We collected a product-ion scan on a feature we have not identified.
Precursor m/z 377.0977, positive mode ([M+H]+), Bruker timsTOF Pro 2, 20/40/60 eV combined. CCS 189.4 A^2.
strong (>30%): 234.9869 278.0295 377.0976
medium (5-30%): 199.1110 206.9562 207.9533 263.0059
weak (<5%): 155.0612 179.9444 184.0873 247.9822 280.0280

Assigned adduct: [M+H]+. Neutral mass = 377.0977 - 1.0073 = 376.0904 Da.
Elemental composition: C17H21BrN4O, +1.5 ppm, RDBE 9.
With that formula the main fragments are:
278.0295 C12H13BrN3+, loss of C5H9NO
234.9869 C10H8BrN2+, loss of C7H14N2O
206.9562 C8H4BrN2+, loss of C9H18N2O
179.9444 C7H3BrN+, loss of C10H19N3O
155.0612 C10H7N2+, loss of C7H15BrN2O
Possible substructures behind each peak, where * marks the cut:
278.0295 *CN1CCN(c2ccc(C#N)cc2Br)CC1
179.9444 *c1ccc(C#N)cc1Br
What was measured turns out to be N1(C(=O)CN2CCN(c3ccc(C#N)cc3Br)CC2)CCCC1, i.e. C17H21BrN4O.
